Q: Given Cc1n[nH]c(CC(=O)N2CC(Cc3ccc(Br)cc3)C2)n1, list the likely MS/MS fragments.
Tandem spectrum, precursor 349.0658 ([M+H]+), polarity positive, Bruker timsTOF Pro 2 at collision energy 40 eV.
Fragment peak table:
- +++ [>30%]: 96.056 [C4H6N3+]; 130.078 [C10H10+]
- ++ [5-30%]: 115.055 [C9H7+]; 124.051 [C5H6N3O+]; 129.070 [C10H9+]; 168.965 [C7H6Br+]; 208.997 [C10H10Br+]
- + [<5%]: 123.068 [C5H7N4+]; 226.023 [C10H13BrN+]; 349.067 [C15H18BrN4O+]
CCS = 166.4
